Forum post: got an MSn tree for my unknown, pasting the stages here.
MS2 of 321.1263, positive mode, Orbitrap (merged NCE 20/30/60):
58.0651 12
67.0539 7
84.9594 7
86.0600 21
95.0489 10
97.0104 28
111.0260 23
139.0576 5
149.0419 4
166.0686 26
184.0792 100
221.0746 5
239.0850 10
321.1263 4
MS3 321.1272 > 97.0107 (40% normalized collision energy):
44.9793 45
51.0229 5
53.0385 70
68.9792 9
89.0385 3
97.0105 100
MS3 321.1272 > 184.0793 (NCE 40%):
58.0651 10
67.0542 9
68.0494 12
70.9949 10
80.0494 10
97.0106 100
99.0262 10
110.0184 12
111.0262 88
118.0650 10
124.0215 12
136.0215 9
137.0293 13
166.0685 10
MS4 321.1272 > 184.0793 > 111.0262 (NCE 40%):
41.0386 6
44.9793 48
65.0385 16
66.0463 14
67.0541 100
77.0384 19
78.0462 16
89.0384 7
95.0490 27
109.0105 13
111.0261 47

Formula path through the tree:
C16H21N2O3S+ -(C11H16N2O3)-> C5H5S+
C16H21N2O3S+ -(C7H7NO2)-> C9H14NOS+ -(C3H7NO)-> C6H7S+
Question: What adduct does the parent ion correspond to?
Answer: [M+H]+
Question: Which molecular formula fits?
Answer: C16H20N2O3S
Question: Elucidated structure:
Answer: CC1CN(C(=O)NCCc2ccco2)CC(c2ccsc2)O1
